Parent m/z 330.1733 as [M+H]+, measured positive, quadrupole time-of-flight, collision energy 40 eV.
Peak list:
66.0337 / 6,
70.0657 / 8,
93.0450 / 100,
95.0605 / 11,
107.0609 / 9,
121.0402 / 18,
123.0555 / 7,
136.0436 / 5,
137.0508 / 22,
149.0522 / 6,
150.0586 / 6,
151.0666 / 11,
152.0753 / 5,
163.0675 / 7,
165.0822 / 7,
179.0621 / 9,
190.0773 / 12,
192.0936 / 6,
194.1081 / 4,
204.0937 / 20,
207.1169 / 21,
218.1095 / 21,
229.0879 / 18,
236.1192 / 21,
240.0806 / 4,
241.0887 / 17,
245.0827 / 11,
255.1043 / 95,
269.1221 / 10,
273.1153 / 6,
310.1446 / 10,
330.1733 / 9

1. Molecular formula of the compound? C17H20FN5O
2. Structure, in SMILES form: Cc1cnc(C(=O)Nc2cc(F)ccc2N2CCN(C)CC2)cn1
3. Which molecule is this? N-[5-fluoro-2-(4-methylpiperazin-1-yl)phenyl]-5-methylpyrazine-2-carboxamide
